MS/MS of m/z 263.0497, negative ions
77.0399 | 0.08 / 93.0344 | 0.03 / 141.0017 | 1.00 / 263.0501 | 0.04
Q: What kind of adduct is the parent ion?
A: [M-H]-
Q: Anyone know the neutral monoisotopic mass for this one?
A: 264.0569
Q: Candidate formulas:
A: C12H12N2O3S (+0.4 ppm), C20H8O (-2.0 ppm), C10H14FO5P (+2.6 ppm), C10H11F3N2OS (+9.7 ppm); 39 CHNOPSFCl formulas within 10 ppm
Q: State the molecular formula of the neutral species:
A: C12H12N2O3S
Q: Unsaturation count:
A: 8
Q: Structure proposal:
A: S(=O)(=O)(Nc1ccc(C)nc1O)c1ccccc1
Q: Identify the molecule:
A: N-(2-hydroxy-6-methylpyridin-3-yl)benzenesulfonamide
Q: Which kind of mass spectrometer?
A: Bruker timsTOF Pro 2
Q: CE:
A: 20/40/60 eV combined
Q: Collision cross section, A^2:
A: 155.4
